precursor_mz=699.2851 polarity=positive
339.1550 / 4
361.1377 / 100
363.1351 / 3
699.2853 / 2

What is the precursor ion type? [2M+Na]+
Best-fit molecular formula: C14H24F2N2O3S
Identify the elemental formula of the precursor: C28H48F4N4NaO6S2+
Which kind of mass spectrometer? Bruker timsTOF Pro 2
Energy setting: 20 eV
Collision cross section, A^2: 249.4
